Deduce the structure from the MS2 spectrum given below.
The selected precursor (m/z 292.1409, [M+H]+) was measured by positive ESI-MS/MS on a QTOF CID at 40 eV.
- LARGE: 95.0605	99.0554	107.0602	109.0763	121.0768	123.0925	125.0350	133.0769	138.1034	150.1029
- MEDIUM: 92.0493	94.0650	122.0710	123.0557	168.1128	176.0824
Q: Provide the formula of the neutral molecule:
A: C13H17N5O3
Q: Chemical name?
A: 3-(5-methyl-1,2-oxazol-3-yl)-1-[(2R,3S)-2-(1-methyl-1H-pyrazol-4-yl)oxolan-3-yl]urea
Q: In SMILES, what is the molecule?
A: Cc1cc(NC(=O)NC2CCOC2c2cnn(C)c2)no1
